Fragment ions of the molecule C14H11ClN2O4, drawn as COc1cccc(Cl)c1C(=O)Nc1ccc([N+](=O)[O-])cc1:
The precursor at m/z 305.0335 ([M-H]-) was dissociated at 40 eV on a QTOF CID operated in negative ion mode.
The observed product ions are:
105.022(100);
133.016(58);
163.013(31) [C7H3N2O3-];
117.020(8);
89.027(4) [C6H3N-];
117.036(3) [C8H5O-]
